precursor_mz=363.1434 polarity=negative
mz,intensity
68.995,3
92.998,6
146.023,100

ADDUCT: [M-H]-
FORMULA: C18H19F3N4O
FRAGMENTS: 146.023 C6H3F3N-
SMILES: c1cc(CN2CCC(NC(=O)c3cccnc3C(F)(F)F)CC2)ccn1
INSTRUMENT: Bruker timsTOF Pro 2
COLLISION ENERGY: 60 eV
CCS: 187.6
